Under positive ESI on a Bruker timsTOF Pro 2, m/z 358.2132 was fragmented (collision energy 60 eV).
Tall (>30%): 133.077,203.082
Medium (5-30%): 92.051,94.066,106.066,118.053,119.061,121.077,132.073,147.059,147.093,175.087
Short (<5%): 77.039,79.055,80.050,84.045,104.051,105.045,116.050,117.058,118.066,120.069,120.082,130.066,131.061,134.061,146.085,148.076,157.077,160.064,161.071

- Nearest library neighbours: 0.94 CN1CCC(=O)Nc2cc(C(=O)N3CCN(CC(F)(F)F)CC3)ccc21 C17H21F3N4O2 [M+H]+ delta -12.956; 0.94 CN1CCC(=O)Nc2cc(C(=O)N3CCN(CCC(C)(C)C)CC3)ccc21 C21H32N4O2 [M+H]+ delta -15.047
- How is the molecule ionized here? [M+H]+
- Formula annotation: C20H27N3O3
- Total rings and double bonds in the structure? 9
- Enter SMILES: CN1CCC(=O)Nc2cc(C(=O)N3CCCC(OCC4CC4)C3)ccc21
